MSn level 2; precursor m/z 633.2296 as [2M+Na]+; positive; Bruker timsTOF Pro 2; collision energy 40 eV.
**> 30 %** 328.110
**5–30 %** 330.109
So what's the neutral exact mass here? 305.1198
Suggest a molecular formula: C15H19N3O2S
